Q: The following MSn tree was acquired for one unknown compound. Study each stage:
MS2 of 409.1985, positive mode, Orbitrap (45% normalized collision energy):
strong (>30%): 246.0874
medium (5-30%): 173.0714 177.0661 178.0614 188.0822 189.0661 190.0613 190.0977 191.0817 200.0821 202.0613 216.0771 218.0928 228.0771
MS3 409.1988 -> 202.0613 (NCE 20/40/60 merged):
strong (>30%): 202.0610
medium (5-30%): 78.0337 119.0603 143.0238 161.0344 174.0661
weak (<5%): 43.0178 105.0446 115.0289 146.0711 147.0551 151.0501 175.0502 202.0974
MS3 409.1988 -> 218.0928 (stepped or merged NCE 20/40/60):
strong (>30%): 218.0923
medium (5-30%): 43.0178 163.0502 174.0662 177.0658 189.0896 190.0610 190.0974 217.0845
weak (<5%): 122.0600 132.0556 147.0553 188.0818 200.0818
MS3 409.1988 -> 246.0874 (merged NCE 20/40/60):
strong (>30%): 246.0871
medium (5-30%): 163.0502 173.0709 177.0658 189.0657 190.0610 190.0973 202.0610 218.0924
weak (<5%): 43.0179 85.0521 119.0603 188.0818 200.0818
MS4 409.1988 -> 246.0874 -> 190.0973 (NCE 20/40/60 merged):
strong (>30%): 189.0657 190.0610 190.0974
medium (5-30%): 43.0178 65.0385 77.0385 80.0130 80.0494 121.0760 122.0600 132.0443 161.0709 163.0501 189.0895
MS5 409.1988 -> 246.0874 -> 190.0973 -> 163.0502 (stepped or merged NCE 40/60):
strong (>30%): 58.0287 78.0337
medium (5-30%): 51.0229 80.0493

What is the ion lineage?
C21H25N6O3+ -(C11H17N3O)-> C10H8N3O2+
C21H25N6O3+ -(C10H13N3O)-> C11H12N3O2+
C21H25N6O3+ -(C9H13N3)-> C12H12N3O3+ -(C2O2)-> C10H12N3O+
Adduct	[M+H]+
Formula	C21H24N6O3
Class	Organoheterocyclic compounds > Diazinanes > Piperazines
Smiles	Cc1oc2ncnc(N3CCOCC3)c2c1C(=O)N1CCN(c2ccccn2)CC1
Name	4-{6-METHYL-5-[4-(PYRIDIN-2-YL)PIPERAZINE-1-CARBONYL]FURO[2,3-D]PYRIMIDIN-4-YL}MORPHOLINE
